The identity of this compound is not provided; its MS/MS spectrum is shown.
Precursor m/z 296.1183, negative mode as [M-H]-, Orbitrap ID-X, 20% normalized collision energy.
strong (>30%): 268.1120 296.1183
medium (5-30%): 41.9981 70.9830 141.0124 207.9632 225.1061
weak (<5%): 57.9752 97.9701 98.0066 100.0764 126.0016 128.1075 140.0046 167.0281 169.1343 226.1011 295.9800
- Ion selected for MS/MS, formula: C12H18N5O2S-
- Any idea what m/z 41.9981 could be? CNO-
- Substructure-indicative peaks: 41.9981 = cyanate
- what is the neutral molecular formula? C12H19N5O2S
- Rings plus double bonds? 6
- Identity: 4-(2,2-dimethylpropanoyl)-N-(1,2,3-thiadiazol-5-yl)piperazine-1-carboxamide
- Report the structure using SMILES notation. CC(C)(C)C(=O)N1CCN(C(=O)Nc2cnns2)CC1
